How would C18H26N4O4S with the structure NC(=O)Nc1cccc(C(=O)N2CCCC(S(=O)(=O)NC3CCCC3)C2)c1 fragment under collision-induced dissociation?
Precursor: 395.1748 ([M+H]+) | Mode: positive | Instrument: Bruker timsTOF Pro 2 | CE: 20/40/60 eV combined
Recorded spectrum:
Less abundant [5-30%]: 395.175, 327.112, 310.086, 246.124, 135.056, 118.029
Abundant [>30%]: 163.051, 146.024
Ion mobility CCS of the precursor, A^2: 195.2
